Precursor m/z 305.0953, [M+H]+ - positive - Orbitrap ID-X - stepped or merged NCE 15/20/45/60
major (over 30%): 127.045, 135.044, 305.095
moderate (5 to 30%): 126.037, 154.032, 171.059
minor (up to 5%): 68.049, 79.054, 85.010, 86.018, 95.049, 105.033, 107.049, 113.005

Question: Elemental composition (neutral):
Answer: C15H16N2O3S
Question: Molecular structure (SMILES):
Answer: Cc1nc(C)c(CC(=O)NCc2ccc3c(c2)OCO3)s1
